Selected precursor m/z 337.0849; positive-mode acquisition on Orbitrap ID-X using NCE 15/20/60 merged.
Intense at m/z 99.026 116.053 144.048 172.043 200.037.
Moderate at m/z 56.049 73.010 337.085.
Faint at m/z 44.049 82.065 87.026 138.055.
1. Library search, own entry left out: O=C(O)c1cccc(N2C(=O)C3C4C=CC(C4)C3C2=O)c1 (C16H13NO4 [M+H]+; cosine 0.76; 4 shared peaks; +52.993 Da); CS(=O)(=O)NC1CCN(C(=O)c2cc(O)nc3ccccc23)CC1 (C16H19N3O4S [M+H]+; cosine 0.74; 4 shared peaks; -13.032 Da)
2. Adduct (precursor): [M+H]+
3. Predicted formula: C15H16N2O5S
4. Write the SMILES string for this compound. CC1SC(C)C(=O)N(CC(=O)Nc2ccc3c(c2)OCO3)C1=O
